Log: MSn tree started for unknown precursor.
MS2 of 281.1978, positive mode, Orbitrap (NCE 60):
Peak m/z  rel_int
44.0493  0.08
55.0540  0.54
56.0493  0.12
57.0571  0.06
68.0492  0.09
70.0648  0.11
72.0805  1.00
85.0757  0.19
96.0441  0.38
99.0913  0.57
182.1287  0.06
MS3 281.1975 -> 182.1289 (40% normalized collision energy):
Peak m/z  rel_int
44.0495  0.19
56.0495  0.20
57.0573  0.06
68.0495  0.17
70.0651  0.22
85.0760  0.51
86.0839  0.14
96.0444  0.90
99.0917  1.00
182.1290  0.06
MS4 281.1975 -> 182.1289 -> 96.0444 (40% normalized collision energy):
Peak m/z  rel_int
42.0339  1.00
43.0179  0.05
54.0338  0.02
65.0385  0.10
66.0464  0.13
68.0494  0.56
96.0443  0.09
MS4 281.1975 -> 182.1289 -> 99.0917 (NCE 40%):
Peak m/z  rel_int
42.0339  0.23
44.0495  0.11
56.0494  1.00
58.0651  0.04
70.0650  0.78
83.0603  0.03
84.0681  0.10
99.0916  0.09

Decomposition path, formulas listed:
C14H25N4O2+ -(C5H9NO)-> C9H16N3O+ -(C4H10N2)-> C5H6NO+
C14H25N4O2+ -(C5H9NO)-> C9H16N3O+ -(C4H5NO)-> C5H11N2+
What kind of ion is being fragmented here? [M+H]+. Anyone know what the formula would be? C14H24N4O2. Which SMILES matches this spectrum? Cc1cc(CN2CCN(C(=O)C(N)C(C)C)CC2)on1.
